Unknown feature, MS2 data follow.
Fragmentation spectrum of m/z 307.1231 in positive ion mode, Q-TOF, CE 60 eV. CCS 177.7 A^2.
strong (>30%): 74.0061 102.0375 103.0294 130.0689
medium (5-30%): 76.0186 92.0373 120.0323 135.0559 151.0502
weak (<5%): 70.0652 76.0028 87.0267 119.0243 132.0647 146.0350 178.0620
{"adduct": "[M+H]+", "formula": "C14H18N4O2S", "groups": "methoxy; tertiary amine; thioether; pyridine", "smiles": "COc1cc(-c2noc(C(C)N3CCSCC3)n2)ccn1", "name": "4-{1-[3-(2-methoxypyridin-4-yl)-1,2,4-oxadiazol-5-yl]ethyl}thiomorpholine"}
